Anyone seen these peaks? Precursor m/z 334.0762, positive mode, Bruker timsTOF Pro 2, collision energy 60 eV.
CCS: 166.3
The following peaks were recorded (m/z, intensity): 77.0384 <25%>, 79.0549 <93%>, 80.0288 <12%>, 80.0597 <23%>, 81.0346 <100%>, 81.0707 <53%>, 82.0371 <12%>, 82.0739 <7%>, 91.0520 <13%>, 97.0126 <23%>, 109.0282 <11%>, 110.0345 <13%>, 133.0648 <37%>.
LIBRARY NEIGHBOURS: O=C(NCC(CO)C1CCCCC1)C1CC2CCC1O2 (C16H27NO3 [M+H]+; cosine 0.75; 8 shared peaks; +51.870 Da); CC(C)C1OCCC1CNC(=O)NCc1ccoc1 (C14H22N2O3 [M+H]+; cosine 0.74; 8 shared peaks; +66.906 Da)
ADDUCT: [M+H]+
NEUTRAL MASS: 333.0705
FORMULA: C13H19NO5S2
PRECURSOR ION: C13H20NO5S2+
FRAGMENTS: 81.0707 C6H9+; 81.0346 C5H5O+; 79.0549 C6H7+
RDBE: 5
GROUPS: sulfone; sulfonamide; benzene ring
SMILES: CS(=O)(=O)c1ccccc1S(=O)(=O)NC1CCCOCC1
NAME: 2-methanesulfonyl-N-(oxepan-4-yl)benzene-1-sulfonamide
